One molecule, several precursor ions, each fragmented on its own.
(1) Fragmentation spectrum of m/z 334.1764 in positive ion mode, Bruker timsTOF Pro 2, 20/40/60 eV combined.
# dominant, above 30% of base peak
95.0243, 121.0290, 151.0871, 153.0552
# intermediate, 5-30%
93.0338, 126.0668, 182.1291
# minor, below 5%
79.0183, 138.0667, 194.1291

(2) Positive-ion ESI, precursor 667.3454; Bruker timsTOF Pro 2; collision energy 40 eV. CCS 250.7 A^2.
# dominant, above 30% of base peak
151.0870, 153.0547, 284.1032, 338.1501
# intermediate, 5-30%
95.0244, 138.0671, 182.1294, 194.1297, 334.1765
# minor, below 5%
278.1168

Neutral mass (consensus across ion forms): 333.1691 from 334.1764 as [M+H]+; 333.1691 from 667.3454 as [2M+H]+
1. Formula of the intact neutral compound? C17H23N3O4
2. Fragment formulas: from the [M+H]+ precursor, 182.1291 C9H16N3O+; 153.0552 C8H9O3+; 151.0871 C8H11N2O+; 121.0290 C7H5O2+; 95.0243 C4H3N2O+
3. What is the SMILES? COC(=O)c1cc(CN(C)C(=O)c2cnn(C(C)(C)C)c2)oc1C
